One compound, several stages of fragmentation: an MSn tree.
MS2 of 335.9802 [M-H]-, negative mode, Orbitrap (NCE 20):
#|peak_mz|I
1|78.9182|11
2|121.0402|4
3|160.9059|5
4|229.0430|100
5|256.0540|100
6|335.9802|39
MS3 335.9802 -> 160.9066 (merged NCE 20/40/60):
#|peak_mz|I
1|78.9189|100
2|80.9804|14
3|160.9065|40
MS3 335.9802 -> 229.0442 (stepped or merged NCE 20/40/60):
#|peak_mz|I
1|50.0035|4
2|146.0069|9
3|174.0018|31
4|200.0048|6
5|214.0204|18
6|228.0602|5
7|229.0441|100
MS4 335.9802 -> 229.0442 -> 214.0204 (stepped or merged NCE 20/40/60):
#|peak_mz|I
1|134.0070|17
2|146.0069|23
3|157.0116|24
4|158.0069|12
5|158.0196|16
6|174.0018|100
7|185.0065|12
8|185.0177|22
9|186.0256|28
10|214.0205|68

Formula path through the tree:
C13H11BrN3OS- -(C9H9N3O)-> C4H2BrS-
C13H11BrN3OS- -(CH2BrN)-> C12H9N2OS- -(CH3)-> C11H6N2OS-
Question: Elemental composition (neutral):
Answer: C13H12BrN3OS
Question: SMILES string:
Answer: CCC(=NNC(=O)c1cccnc1)c1ccc(Br)s1
